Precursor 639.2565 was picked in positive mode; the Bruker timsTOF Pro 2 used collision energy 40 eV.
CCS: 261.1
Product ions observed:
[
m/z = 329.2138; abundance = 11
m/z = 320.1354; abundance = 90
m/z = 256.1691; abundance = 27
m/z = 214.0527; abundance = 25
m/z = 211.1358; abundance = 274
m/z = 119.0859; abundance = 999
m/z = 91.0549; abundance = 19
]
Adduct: [2M+H]+
Neutral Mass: 319.1242
Formula: C17H21NO3S
Precursor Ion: C34H43N2O6S2+
Smiles: Cc1cc(C)cc(CNc2ccc(S(=O)(=O)CCO)cc2)c1
